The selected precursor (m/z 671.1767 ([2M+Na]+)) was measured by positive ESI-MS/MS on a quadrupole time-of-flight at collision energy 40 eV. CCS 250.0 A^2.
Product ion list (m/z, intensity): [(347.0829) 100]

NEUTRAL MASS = 324.0932
FORMULA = C18H16N2O2S
PRECURSOR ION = C36H32N4NaO4S2+
RDBE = 12
